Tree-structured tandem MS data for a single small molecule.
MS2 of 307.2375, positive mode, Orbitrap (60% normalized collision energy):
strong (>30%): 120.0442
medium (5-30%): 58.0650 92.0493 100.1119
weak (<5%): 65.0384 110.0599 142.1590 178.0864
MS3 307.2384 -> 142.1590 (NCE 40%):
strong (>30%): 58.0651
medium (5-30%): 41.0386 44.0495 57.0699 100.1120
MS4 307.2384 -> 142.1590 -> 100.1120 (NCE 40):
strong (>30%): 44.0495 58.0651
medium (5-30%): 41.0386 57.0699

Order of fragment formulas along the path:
C18H31N2O2+ -(C9H11NO2)-> C9H20N+ -(C3H6)-> C6H14N+
- What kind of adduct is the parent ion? [M+H]+
- Formula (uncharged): C18H30N2O2
- Any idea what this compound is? butacaine
- Top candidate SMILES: CCCCN(CCCC)CCCOC(=O)c1ccc(N)cc1
